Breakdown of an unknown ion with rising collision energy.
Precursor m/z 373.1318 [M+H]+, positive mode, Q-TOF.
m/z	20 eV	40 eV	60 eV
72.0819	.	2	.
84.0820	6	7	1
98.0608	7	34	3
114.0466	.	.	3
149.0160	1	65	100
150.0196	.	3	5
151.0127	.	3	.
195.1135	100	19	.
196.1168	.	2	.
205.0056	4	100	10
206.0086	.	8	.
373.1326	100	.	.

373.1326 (C20H22ClN2O3+) is most intense at low collision energy but is overtaken by 149.0160 (C9H6Cl+) at high collision energy.
Question: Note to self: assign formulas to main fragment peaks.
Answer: 205.0056 C11H6ClO2+, 195.1135 C10H15N2O2+, 149.0160 C9H6Cl+, 98.0608 C5H8NO+
Question: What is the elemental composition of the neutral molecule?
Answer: C20H21ClN2O3
Question: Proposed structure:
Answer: O=C(c1ccc(-c2ccccc2Cl)o1)N1CCC(C(=O)N2CCCC2)C1
